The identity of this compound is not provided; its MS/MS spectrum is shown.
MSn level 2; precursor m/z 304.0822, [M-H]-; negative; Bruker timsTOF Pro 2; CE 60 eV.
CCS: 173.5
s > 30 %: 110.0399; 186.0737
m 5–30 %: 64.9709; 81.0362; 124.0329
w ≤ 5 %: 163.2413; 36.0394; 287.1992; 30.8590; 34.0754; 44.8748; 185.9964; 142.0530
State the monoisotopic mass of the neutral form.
305.0897
Determine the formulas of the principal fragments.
64.9709 HO2S-
Fragment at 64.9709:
HO2S-
What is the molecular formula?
C13H17F2NO3S
Hydrogen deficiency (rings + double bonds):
5
Contained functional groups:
alcohol; sulfonamide; benzene ring; aryl fluoride
SMILES:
O=S(=O)(Cc1c(F)cccc1F)NCC1(CCO)CC1
Title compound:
1-(2,6-difluorophenyl)-N-{[1-(2-hydroxyethyl)cyclopropyl]methyl}methanesulfonamide
